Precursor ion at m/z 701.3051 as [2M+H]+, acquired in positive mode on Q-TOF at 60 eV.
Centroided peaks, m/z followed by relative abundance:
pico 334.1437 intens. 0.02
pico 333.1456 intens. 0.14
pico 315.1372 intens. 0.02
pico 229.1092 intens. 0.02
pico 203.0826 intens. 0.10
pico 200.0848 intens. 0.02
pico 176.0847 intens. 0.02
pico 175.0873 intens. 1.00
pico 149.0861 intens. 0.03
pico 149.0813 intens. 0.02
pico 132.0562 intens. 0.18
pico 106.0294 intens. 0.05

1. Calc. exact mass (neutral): 350.1491
2. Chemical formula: C18H18N6O2
3. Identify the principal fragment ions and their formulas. 333.1456 C18H17N6O+; 203.0826 C11H11N2O2+; 175.0873 C10H11N2O+; 132.0562 C7H6N3+; 106.0294 C6H4NO+
4. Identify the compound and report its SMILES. c1ccnc(C(=O)N2CCCC2C(=O)NCc2nnc3ccccn23)c1
